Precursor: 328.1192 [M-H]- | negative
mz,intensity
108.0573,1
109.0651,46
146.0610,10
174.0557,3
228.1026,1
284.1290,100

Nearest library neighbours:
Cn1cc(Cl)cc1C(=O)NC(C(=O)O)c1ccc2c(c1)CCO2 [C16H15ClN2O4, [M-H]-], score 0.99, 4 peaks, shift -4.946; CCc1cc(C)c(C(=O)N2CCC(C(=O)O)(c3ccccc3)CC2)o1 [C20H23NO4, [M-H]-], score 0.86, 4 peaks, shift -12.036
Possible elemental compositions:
C18H19NO5 (+0.5 ppm), C16H21F2NO2S (+1.1 ppm), C10H23N3O7S (+2.4 ppm), C13H20ClN5O3 (+3.1 ppm), C12H24ClNO7 (+7.1 ppm); 48 CHNOPSFCl formulas within 10 ppm
Provide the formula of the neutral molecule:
C18H19NO5
Annotated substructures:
carboxylic acid; amide; benzene ring; furan
Suggested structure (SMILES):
o1c(C(=O)NC(C(=O)O)c2ccc3c(c2)CCO3)cc(C)c1CC
What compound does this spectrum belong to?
2-(2,3-dihydro-1-benzofuran-5-yl)-2-[(5-ethyl-4-methylfuran-2-yl)formamido]acetic acid
Which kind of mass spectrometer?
Bruker timsTOF Pro 2
Collision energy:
stepped 20/40/60 eV
Collision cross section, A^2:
271.9
